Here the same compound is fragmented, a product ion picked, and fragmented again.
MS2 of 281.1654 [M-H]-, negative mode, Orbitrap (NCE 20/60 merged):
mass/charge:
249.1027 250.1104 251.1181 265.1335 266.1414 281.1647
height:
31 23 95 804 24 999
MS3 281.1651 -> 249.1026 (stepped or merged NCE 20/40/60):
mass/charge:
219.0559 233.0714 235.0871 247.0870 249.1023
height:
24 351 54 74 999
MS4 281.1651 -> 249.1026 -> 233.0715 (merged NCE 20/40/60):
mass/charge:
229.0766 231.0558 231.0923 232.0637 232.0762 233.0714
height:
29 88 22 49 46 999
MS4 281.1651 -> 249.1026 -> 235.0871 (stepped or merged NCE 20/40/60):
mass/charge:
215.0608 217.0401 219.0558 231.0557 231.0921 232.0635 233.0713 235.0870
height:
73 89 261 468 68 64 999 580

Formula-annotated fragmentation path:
C18H21N2O- -(C2H8)-> C16H13N2O- -(CH4)-> C15H9N2O-
C18H21N2O- -(C2H8)-> C16H13N2O- -(CH2)-> C15H11N2O-
1. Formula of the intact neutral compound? C18H22N2O
2. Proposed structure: CC(C)(C)c1cc(C=C(C#N)C#N)cc(C(C)(C)C)c1O
3. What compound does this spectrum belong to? Malonoben
